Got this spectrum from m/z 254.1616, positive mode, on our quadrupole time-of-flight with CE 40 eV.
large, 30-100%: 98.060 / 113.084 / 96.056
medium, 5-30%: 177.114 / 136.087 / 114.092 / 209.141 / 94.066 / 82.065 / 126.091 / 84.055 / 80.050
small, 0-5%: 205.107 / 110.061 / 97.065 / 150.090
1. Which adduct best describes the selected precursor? [M+H]+
2. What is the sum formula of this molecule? C11H19N5O2
3. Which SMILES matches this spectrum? NC(=O)C1(COC)CCCN1Cc1nc(C)n[nH]1
